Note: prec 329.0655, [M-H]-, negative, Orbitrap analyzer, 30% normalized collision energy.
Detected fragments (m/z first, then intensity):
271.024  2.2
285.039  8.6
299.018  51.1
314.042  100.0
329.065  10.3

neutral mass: 330.0740
precursor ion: C17H13O7-
fragments: 314.042 C16H10O7-, 299.018 C15H7O7-, 285.039 C15H9O6-
neutral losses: CH3 (a methyl radical) to 314.042
formula: C17H14O7
rdbe: 11
class: Anthracenes / Anthraquinones
groups: ketone, phenol, methoxy, benzene ring
smiles: c1(OC)c(O)c(C)cc2c1C(=O)c1c(cc(O)c(OC)c1O)C2=O
name: Aurantio-obtusin
main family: Fabaceae
